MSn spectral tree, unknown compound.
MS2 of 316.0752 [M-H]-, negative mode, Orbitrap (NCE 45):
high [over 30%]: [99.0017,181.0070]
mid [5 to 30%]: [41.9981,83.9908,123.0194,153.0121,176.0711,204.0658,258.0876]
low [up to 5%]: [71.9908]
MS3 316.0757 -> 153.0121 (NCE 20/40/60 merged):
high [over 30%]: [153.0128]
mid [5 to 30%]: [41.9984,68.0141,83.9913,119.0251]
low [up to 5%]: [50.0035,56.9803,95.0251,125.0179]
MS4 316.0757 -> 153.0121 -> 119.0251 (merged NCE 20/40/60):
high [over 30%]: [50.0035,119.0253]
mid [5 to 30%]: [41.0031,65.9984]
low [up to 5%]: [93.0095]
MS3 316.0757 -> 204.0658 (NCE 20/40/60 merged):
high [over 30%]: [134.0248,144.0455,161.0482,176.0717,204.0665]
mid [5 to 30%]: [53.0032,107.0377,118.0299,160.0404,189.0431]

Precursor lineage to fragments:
C15H14N3O3S- -(C9H9NO2)-> C6H5N2OS- -(H2S)-> C6H3N2O-
C15H14N3O3S- -(C4H4N2S)-> C11H10NO3-
formula	C15H15N3O3S
smiles	COc1ccccc1N1CC(C(=O)Nc2nccs2)CC1=O
